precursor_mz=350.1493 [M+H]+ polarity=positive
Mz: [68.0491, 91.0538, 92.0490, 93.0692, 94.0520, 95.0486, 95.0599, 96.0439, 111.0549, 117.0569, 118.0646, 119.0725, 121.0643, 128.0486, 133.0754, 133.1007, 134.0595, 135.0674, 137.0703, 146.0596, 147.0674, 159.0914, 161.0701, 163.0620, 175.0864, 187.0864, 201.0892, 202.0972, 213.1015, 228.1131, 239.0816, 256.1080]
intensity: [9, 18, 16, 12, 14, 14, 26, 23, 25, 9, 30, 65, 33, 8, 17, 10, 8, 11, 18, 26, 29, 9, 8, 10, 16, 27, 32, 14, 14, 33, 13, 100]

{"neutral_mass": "349.1426", "formula": "C20H19N3O3", "fragments": "256.1080 C14H14N3O2+; 228.1131 C13H14N3O+; 201.0892 C11H11N3O+; 187.0864 C11H11N2O+; 147.0674 C9H9NO+; 121.0643 C8H9O+; 119.0725 C8H9N+; 118.0646 C8H8N+", "smiles": "c1cc(Oc2ccc(C)nn2)ccc1NC(=O)C(C)Oc1ccccc1", "instrument": "Orbitrap ID-X", "collision_energy": "NCE 60"}
